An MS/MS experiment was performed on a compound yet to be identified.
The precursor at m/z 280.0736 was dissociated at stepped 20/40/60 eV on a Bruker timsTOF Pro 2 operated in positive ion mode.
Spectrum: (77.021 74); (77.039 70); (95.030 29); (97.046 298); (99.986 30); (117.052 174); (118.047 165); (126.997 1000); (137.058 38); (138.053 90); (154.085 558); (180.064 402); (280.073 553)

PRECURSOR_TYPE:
[M+H]+
Deduce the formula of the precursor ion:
C10H13F3N3OS+
What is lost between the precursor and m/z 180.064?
C3H4N2S
Q: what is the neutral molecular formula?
C10H12F3N3OS
Degree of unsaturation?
5
Write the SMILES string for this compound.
O=C(Nc1nccs1)N1CCC(C(F)(F)F)CC1
